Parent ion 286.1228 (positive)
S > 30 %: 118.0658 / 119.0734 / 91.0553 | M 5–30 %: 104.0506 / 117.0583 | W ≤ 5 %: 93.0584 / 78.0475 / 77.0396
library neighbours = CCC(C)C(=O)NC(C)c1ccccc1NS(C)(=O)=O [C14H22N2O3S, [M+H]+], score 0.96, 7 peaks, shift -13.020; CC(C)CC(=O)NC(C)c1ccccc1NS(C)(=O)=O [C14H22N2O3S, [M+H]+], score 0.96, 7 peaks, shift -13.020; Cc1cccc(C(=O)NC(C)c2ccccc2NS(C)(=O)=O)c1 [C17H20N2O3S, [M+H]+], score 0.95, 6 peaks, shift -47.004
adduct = [M+H]+
candidate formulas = C12H19N3O3S (+2.8 ppm), C11H21ClFNO4 (+4.2 ppm), C9H17F2N3O5 (+6.7 ppm); 29 CHNOPSFCl formulas within 10 ppm
formula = C12H19N3O3S
groups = aniline nitrogen; sulfonamide; urea; benzene ring
smiles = CCNC(=O)NC(C)c1ccccc1NS(C)(=O)=O
instrument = Bruker timsTOF Pro 2
collision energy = 60 eV
ccs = 163.3
